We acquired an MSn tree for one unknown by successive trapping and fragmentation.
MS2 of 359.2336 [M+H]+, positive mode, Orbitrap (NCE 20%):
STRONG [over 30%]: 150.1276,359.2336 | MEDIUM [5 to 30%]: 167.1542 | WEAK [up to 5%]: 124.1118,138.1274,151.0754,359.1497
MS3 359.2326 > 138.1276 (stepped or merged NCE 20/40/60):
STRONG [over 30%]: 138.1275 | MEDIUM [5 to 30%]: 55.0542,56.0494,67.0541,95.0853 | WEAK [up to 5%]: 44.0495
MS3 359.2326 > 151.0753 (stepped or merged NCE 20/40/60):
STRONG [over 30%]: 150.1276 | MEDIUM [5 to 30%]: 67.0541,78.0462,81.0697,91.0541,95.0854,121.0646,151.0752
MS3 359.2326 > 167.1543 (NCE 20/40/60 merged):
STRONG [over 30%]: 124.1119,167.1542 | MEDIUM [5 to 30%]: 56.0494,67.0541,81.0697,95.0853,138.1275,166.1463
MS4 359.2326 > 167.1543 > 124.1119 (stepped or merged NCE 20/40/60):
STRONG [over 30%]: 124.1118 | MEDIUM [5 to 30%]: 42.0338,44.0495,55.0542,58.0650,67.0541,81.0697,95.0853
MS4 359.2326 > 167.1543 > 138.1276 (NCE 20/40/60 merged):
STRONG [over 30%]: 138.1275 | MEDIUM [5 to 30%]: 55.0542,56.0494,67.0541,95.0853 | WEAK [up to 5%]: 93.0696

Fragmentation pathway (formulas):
C21H31N2O3+ -(C12H15NO3)-> C9H16N+
C21H31N2O3+ -(C12H20N2O)-> C9H11O2+
C21H31N2O3+ -(C11H12O3)-> C10H19N2+ -(C2H5N)-> C8H14N+
C21H31N2O3+ -(C11H12O3)-> C10H19N2+ -(CH3N)-> C9H16N+
{"formula": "C21H30N2O3", "smiles": "COc1ccc(CCC(=O)N2CC(N3CC4CCCC4C3)C2)c(OC)c1"}
